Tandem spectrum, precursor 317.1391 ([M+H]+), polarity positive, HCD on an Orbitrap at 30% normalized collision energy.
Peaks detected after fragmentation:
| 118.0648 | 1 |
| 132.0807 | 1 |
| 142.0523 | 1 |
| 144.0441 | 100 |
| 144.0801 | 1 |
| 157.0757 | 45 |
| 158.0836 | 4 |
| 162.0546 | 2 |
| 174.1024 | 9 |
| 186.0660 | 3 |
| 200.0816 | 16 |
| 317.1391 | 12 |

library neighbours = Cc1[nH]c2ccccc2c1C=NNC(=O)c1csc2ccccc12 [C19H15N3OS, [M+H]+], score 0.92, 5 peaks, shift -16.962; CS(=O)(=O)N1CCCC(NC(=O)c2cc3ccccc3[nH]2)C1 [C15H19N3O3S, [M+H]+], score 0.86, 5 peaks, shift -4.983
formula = C19H16N4O
fragments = 200.0816 C11H10N3O+, 186.0660 C10H8N3O+, 174.1024 C10H12N3+, 158.0836 C10H10N2+, 157.0757 C10H9N2+, 144.0441 C9H6NO+
smiles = [nH]1ccc2cccc(C(=O)NN=Cc3cn(C)c4ccccc34)c12
